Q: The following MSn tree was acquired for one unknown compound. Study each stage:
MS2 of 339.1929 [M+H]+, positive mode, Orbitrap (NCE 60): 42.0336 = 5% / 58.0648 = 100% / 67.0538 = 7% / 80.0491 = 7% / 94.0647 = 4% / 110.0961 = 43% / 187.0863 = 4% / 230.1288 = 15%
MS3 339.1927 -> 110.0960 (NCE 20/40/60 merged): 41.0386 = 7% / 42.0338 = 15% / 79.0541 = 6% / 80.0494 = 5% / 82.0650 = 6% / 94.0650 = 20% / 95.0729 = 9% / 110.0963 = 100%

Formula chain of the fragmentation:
C18H23N6O+ -(C11H11N5O)-> C7H12N+
Molecular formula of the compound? C18H22N6O. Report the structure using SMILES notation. C1Cc2nnc(CN3CCCC(COc4cc(C#N)ccn4)C3)n2C1.
